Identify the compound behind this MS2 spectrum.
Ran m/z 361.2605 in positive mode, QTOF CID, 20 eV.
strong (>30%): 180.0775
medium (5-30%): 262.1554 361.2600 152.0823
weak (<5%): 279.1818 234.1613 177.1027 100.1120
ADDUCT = [M+H]+
PRECURSOR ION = C20H33N4O2+
FRAGMENTS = 262.1554 C14H20N3O2+, 180.0775 C8H10N3O2+, 152.0823 C7H10N3O+
FORMULA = C20H32N4O2
SMILES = CCN(CC(=O)N1CCCCCC1)C(=O)c1ccn(C2CCCCC2)n1
NAME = N-[2-(azepan-1-yl)-2-oxoethyl]-1-cyclohexyl-N-ethyl-1H-pyrazole-3-carboxamide
